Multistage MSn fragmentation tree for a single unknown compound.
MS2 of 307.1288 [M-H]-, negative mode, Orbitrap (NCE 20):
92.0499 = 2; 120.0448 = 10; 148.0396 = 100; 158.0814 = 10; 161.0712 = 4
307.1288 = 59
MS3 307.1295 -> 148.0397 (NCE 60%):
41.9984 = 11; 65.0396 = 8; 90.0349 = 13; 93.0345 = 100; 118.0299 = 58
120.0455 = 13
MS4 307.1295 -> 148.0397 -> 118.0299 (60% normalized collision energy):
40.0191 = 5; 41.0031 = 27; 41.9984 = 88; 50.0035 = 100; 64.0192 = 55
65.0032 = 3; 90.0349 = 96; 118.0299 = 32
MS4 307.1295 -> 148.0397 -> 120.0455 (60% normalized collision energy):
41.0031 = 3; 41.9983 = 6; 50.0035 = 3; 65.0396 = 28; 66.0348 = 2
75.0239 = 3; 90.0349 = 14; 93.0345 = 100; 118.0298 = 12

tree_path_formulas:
C15H19N2O5- -(C7H13NO3)-> C8H6NO2- -(CH2O)-> C7H4NO-
C15H19N2O5- -(C7H13NO3)-> C8H6NO2- -(CO)-> C7H6NO-
Molecular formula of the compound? C15H20N2O5
Proposed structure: COCCC(C)(O)CNC(=O)Cn1c(=O)oc2ccccc21
